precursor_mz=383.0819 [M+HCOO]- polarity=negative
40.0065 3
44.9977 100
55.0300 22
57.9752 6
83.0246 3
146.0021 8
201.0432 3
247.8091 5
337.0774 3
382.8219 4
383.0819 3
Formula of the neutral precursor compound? C14H15FN4O3S. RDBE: 9. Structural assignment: c1(S(=O)(=O)C2CN(C(=O)Cc3ccc(F)cc3)C2)nncn1C. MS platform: Orbitrap ID-X, MSn scans merged into one pseudo-MS2. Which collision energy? merged NCE 15/20/40/60.
